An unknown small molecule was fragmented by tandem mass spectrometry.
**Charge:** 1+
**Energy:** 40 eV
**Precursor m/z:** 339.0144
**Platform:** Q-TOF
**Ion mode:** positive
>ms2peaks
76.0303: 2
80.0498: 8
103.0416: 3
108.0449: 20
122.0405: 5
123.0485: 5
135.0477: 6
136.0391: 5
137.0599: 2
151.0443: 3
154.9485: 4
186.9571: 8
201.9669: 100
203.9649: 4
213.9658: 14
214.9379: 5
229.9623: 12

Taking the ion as [M+H]+, the neutral mass is 339.0144 - 1.0073 = 338.0071 Da.
The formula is C14H12BrFN2O2 (+1.5 ppm, RDBE 9).
Explaining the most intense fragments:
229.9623 C8H6BrFNO+, loss of C6H7NO
213.9658 C8H6BrFN+, loss of C6H7NO2
201.9669 C7H6BrFN+, loss of C7H7NO2
186.9571 C7H5BrF+, loss of C7H8N2O2
135.0477 C8H6FN+, loss of C6H7BrNO2
123.0485 C7H6FN+, loss of C7H7BrNO2
122.0405 C7H5FN+, loss of C7H8BrNO2
108.0449 C6H6NO+, loss of C8H7BrFNO
80.0498 C5H6N+, loss of C9H7BrFNO2
Substructures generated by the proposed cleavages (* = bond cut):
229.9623 *C(=O)N(C)c1ccc(Br)cc1F
201.9669 *N(C)c1ccc(Br)cc1F
123.0485 *c1ccc(N(*)C)c(F)c1
122.0405 *c1ccc(N(*)C)c(F)c1
What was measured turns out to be CN(C(=O)c1cc(C2CC2)no1)c1ccc(Br)cc1F, i.e. C14H12BrFN2O2.
